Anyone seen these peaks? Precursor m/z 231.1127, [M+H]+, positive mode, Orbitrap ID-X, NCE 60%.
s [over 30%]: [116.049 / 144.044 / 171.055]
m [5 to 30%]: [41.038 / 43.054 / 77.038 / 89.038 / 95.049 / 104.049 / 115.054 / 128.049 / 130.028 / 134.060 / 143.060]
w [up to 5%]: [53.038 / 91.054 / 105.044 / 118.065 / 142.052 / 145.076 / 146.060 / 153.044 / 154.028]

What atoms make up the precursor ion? C13H15N2O2+. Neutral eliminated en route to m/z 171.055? C3H8O. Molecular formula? C13H14N2O2. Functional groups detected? carboxylic acid, benzene ring, pyrazole. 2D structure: CC(C)n1ncc(C(=O)O)c1-c1ccccc1.
